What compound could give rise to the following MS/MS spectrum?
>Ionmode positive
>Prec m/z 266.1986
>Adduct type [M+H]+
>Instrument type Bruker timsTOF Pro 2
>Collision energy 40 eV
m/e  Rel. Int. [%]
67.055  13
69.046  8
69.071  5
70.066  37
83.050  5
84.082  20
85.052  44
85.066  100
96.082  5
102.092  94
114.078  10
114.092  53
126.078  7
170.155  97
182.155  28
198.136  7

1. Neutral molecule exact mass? 265.1903
2. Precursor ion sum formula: C13H24N5O+
3. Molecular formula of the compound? C13H23N5O
4. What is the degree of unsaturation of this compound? 5
5. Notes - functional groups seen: tertiary amine
6. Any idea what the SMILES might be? Cn1nnc(CN(CC2CCCO2)C2CCCC2)n1
7. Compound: N-[(2-methyl-2H-1,2,3,4-tetrazol-5-yl)methyl]-N-[(oxolan-2-yl)methyl]cyclopentanamine
